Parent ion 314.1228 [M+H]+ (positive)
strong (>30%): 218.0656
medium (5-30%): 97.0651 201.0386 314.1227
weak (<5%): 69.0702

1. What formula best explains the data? C15H20FNO3S
2. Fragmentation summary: 218.0656 C9H13FNO2S+; 201.0386 C9H10FO2S+; 97.0651 C6H9O+
3. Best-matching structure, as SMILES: N(CCCS(=O)(=O)c1cccc(F)c1)C(=O)C1CCCC1
4. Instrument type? Bruker timsTOF Pro 2
5. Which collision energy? 20 eV
6. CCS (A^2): 171.7
